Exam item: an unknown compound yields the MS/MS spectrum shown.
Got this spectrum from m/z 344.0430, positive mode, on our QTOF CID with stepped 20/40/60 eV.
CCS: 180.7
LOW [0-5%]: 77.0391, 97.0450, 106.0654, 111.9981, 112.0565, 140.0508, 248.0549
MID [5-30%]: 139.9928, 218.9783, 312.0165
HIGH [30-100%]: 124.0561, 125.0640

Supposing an [M+H]+ ion, M works out to 344.0430 - 1.0073 = 343.0357 Da.
formula_candidates=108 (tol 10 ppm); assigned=C14H14FNO4S2; error=+2.6 ppm; rdbe=8
Formulas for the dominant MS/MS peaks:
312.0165 C13H11FNO3S2+, loss of methanol (CH4O)
218.9783 C7H7O4S2+, loss of C7H8FN
139.9928 C6H4O2S+, loss of C8H11FNO2S
124.0561 C7H7FN+, loss of C7H8O4S2
97.0450 C6H6F+, loss of C8H9NO4S2
Our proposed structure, COC(=O)c1scc(C)c1S(=O)(=O)Nc1ccc(C)cc1F, matches the formula C14H14FNO4S2.
